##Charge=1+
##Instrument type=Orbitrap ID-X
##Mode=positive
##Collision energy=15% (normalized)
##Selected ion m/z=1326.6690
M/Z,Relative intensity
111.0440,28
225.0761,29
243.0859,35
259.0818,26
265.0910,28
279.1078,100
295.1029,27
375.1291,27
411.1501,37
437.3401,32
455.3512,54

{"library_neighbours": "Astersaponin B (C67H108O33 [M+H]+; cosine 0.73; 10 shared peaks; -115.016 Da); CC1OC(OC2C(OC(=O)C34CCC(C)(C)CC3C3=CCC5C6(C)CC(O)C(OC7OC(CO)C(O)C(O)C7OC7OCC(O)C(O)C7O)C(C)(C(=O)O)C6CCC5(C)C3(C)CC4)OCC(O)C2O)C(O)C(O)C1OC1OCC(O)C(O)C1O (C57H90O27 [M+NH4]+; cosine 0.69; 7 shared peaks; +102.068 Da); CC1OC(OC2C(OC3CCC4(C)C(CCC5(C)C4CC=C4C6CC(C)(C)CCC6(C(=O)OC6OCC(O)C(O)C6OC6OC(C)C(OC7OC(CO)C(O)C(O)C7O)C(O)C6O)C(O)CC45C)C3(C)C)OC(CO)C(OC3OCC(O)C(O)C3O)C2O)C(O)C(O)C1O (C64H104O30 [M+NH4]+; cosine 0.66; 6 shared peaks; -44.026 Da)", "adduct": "[M+NH4]+", "formula": "C62H100O29", "rdbe": "13", "smiles": "CC1OC(OC2C(OC(=O)C34CCC(C)(C)CC3C3=CCC5C6(C)CCC(OC7OC(COC8OCC(O)C(O)C8O)C(O)C(O)C7O)C(C)(C)C6CCC5(C)C3(C)CC4O)OCC(O)C2O)C(O)C(O)C1OC1OCC(O)C(OC2OCC(O)C(O)C2O)C1O", "name": "Astersaponin F", "reported_from": "Aster tataricus"}
